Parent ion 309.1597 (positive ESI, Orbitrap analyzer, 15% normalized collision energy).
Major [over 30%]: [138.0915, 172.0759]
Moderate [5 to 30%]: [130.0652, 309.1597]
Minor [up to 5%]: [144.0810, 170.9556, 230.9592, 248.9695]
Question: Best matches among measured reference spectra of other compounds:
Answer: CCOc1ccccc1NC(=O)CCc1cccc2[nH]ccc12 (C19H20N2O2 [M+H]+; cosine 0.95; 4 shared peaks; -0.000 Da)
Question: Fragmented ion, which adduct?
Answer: [M+H]+
Question: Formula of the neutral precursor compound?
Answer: C19H20N2O2
Question: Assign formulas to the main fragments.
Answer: 172.0759 C11H10NO+, 138.0915 C8H12NO+, 130.0652 C9H8N+
Question: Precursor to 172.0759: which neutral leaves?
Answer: C8H11NO
Question: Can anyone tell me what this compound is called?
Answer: 3-(1H-INDOL-4-YL)-N-(2-METHOXY-5-METHYLPHENYL)PROPANAMIDE
Question: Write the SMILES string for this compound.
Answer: COc1ccc(C)cc1NC(=O)CCc1cccc2[nH]ccc12
